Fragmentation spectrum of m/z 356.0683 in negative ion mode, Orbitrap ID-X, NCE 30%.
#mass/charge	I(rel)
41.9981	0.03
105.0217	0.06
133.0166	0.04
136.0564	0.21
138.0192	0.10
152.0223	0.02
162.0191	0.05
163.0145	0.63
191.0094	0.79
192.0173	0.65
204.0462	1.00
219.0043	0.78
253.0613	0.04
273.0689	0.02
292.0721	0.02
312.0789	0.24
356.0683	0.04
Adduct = [M-H]-
Candidate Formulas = C15H14F3N3O2S (-0.9 ppm), C17H12FN3O5 (-1.5 ppm), C8H14F3N9S2 (-2.8 ppm), C12H15F4N3O3S (-4.1 ppm), C14H12N7O3P (+4.6 ppm); 58 CHNOPSFCl formulas within 5 ppm
Formula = C17H12FN3O5
Fragments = 312.0789 C16H11FN3O3-, 219.0043 C9H3N2O5-, 192.0173 C8H4N2O4-, 191.0094 C8H3N2O4-, 163.0145 C7H3N2O3-
Diagnostic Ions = 41.9981 = cyanate
Smiles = O=C(Cn1c(=O)oc2cc([N+](=O)[O-])ccc21)N1CCc2ccc(F)cc21
